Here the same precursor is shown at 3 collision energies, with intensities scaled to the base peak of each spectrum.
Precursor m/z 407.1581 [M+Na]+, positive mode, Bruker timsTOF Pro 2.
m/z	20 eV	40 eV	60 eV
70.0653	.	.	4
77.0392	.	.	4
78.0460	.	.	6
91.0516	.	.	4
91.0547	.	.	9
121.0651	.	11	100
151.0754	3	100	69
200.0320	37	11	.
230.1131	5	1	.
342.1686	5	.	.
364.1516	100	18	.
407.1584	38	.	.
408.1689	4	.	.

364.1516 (C20H23NNaO4+) rules the low-energy spectrum, and 121.0651 (C8H9O+) rules the high-energy one.
Determine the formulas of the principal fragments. 364.1516 C20H23NNaO4+; 200.0320 C9H7NNaO3+; 151.0754 C9H11O2+; 121.0651 C8H9O+
Chemical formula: C21H24N2O5
Translate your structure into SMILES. COc1ccc(CN2C(=O)NC3CC2(C)Oc2c(OC)cccc23)c(OC)c1
